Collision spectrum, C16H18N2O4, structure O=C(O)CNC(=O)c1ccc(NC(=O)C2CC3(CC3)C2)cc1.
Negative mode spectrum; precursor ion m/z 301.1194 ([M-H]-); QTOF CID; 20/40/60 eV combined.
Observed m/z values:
strong (>30%): 200.1083 [C13H14NO-] 257.1294 [C15H17N2O2-] 301.1189 [C16H17N2O4-]
medium (5-30%): 92.0507 [C6H6N-] 230.1186 [C14H16NO2-] 255.1137 [C15H15N2O2-]
weak (<5%): 120.0457 [C7H6NO-] 146.0614 [C9H8NO-] 147.0559 [C8H7N2O-] 149.0724 [C8H9N2O-]
CCS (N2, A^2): 190.2
